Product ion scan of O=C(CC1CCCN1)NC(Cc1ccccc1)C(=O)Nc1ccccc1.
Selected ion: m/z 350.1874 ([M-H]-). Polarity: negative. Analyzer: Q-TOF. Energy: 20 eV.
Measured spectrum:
222.093 89
239.118 35
258.132 13
350.189 100
